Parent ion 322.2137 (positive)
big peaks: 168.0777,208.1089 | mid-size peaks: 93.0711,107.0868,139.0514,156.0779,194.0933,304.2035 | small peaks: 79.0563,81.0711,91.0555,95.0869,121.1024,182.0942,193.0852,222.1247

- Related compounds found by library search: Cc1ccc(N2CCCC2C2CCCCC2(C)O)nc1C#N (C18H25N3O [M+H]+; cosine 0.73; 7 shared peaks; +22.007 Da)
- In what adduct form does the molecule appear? [M+H]+
- Molecular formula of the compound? C17H27N3O3
- Precursor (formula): C17H28N3O3+
- What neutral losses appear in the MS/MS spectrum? H2O (water) to 304.2035
- Please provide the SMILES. C1CCC(C2CC(C)CCC2O)N1c1nc(OC)cc(OC)n1
- What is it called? 2-[1-(4,6-dimethoxypyrimidin-2-yl)pyrrolidin-2-yl]-4-methylcyclohexan-1-ol
- Which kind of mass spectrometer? Bruker timsTOF Pro 2
- Collision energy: 40 eV
